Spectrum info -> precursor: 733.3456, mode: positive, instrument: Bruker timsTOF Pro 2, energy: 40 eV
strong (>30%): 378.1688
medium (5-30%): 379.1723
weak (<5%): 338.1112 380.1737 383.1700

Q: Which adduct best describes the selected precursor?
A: [2M+Na]+
Q: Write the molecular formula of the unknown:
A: C21H25NO4
Q: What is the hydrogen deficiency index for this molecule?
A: 10
Q: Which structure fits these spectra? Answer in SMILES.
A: CC(C)c1ccccc1OCC(O)COc1ccc2c(c1)NC(=O)CC2
